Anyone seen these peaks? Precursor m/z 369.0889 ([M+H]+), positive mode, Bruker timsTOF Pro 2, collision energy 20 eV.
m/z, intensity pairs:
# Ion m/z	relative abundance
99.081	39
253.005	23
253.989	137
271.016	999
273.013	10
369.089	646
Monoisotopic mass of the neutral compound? 368.0807. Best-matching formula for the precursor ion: C16H19Cl2N4O2+. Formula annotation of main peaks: 271.016 C10H9Cl2N4O+, 253.989 C10H6Cl2N3O+, 99.081 C6H11O+. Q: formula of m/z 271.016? C10H9Cl2N4O+. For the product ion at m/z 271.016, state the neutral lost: C6H10O. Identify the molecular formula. C16H18Cl2N4O2. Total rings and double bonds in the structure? 9. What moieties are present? amide, benzene ring, aryl chloride. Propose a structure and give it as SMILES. CCC1(NC(=O)c2nc(C)n(-c3c(Cl)cccc3Cl)n2)CCOC1.
